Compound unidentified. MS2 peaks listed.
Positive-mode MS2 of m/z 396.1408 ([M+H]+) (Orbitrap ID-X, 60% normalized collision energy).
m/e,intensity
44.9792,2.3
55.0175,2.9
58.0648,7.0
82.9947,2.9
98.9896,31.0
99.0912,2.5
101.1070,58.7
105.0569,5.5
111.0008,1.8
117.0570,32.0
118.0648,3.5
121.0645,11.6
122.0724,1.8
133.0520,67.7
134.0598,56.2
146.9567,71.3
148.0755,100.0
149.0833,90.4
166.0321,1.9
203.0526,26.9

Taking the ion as [M+H]+, the neutral mass is 396.1408 - 1.0073 = 395.1335 Da.
66 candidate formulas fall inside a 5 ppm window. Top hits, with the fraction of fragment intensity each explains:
C18H25N3O3S2 -0.5 ppm, 100%
C13H26ClN7OS2 +1.6 ppm, 100%
C12H26N7O2PS2 +2.1 ppm, 95%
Result: C18H25N3O3S2 (-0.5 ppm, RDBE 8). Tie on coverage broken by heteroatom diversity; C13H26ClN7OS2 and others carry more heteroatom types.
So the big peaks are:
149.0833 C9H11NO+, loss of C9H15N2O2S2
148.0755 C9H10NO+, loss of C9H16N2O2S2
146.9567 C4H3O2S2+, loss of C14H23N3O
133.0520 C8H7NO+, loss of C10H19N2O2S2
101.1070 C5H13N2+, loss of C13H13NO3S2
Solution: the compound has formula C18H25N3O3S2 and SMILES COc1ccc(C(CNS(=O)(=O)c2cccs2)N2CCN(C)CC2)cc1.
